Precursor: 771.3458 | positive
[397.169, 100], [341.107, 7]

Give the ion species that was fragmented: [2M+Na]+
Identify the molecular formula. C19H26N4O2S
In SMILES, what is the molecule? Cc1cc(C(=O)NCC2CC(=O)N(C(C)(C)C)C2c2cnn(C)c2)cs1
Instrument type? Bruker timsTOF Pro 2
CE: 60 eV
CCS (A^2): 289.4
